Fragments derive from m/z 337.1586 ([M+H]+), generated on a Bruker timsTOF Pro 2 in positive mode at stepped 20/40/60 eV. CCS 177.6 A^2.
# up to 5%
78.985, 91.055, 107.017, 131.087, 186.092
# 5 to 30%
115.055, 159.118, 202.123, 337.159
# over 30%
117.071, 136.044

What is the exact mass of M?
336.1508
Proposed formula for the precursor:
C17H25N2O3S+
Which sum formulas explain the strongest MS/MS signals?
202.123 C13H16NO+; 136.044 C4H10NO2S+; 117.071 C9H9+
Formula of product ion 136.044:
C4H10NO2S+
Which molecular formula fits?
C17H24N2O3S
Substructure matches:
urea; benzene ring
Deduced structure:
CC1(CNC(=O)N2CCS(=O)(=O)CC2)CCCc2ccccc21
Annotated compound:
N-[(1-methyl-1,2,3,4-tetrahydronaphthalen-1-yl)methyl]-1,1-dioxo-1lambda6-thiomorpholine-4-carboxamide
